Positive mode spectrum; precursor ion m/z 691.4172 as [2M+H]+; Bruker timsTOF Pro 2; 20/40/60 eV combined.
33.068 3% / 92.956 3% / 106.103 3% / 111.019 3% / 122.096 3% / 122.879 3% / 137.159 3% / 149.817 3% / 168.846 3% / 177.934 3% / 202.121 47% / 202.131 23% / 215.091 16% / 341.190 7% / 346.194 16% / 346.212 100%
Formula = C19H27N3O3
Smiles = COCC(=O)NC1CN(C(=O)c2ccc(N3CCCCCC3)cc2)C1
